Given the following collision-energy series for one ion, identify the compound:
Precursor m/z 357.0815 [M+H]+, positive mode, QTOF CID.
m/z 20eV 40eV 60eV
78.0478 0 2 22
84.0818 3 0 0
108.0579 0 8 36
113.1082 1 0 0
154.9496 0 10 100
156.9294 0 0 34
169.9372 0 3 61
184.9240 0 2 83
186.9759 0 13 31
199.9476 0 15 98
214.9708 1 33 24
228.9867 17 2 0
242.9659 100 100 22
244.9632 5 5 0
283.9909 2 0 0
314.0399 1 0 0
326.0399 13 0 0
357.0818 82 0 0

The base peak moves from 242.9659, C9H8BrO3+, at the lowest energy to 154.9496, C6H4Br+, at the highest.
{"formula": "C15H21BrN2O3", "smiles": "CNC1CCN(C(=O)c2cc(OC)c(Br)c(OC)c2)CC1"}
